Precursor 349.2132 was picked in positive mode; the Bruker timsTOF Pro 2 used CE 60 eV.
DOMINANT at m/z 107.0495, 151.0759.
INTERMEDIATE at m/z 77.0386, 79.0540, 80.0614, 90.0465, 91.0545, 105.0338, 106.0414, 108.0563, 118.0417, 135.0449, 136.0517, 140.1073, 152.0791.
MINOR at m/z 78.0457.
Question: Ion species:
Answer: [M+H]+
Question: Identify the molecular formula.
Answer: C19H28N2O4
Question: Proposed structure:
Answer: COc1ccc(CN(C)C(=O)C(C)N2CC(O)(C3CC3)C2)cc1OC
